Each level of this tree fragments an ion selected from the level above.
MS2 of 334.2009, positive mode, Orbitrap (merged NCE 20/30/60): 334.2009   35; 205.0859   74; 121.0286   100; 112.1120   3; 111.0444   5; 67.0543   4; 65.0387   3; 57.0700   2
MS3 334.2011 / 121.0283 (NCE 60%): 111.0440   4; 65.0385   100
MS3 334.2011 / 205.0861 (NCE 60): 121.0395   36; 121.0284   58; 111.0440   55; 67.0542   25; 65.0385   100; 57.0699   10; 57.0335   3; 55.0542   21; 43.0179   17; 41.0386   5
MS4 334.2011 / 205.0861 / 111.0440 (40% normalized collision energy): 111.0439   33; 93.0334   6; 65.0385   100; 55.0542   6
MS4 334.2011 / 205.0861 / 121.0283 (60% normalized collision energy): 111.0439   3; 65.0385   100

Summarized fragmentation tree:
C19H28NO4+, minus C12H23NO2 gives C7H5O2+
C19H28NO4+, minus C7H15NO gives C12H13O3+, minus C6H6O gives C6H7O2+
C19H28NO4+, minus C7H15NO gives C12H13O3+, minus C5H8O gives C7H5O2+
Adduct: [M+H]+
Which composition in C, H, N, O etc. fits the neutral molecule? C19H27NO4
Canonical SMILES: CC1(CO)CCCN(C(=O)c2ccc(OC3CCOCC3)cc2)C1
Which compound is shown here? {3-methyl-1-[4-(oxan-4-yloxy)benzoyl]piperidin-3-yl}methanol
